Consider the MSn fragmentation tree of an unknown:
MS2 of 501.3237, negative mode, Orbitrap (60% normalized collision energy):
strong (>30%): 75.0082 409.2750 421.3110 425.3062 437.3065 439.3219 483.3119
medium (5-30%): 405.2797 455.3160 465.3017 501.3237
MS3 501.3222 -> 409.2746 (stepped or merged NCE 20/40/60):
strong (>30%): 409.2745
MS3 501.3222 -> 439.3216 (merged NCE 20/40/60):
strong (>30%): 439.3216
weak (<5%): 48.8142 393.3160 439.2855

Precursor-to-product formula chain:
C30H45O6- -(C3H8O3)-> C27H37O3-
C30H45O6- -(CH2O3)-> C29H43O3-
What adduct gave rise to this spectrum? [M-H]-
What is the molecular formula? C30H46O6
Inferred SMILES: CC1(C)CCC2(C(=O)O)CCC3(C)C(=CCC4C5(C)CC(O)C(O)C(C)(C(=O)O)C5CCC43C)C2C1
Identity: Medicagenic acid
